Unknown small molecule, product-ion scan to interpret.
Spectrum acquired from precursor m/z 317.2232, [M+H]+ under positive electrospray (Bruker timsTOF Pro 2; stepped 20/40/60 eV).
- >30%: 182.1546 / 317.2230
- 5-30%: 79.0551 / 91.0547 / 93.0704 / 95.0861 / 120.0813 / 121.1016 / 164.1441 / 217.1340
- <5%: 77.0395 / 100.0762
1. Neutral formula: C19H28N2O2
2. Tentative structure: Cc1ccc(NC(=O)CN(C)CC2CCC3(CCCC3)O2)cc1
